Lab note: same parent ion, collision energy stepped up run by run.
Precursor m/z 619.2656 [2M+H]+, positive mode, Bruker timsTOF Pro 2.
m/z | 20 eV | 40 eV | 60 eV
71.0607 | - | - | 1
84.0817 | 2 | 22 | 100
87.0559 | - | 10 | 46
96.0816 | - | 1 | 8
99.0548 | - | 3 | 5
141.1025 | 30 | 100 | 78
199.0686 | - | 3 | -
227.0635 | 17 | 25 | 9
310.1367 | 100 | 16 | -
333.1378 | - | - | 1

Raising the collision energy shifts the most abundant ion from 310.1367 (C15H18F2N3O2+) to 84.0817 (C5H10N+).
1. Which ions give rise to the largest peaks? 310.1367 C15H18F2N3O2+, 141.1025 C7H13N2O+, 87.0559 C3H7N2O+, 84.0817 C5H10N+
2. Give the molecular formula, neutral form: C15H17F2N3O2
3. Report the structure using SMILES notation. O=C1CN(C(=O)NCc2cc(F)ccc2F)CN1CC1CC1
